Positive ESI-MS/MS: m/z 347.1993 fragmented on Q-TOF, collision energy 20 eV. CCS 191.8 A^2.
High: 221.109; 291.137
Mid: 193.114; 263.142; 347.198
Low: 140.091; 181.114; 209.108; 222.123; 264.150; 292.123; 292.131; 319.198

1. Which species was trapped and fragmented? [M+H]+
2. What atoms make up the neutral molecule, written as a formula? C17H23FN6O
3. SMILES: CC(C)(C)n1nnnc1CN1CCN(Cc2cccc(F)c2)C(=O)C1
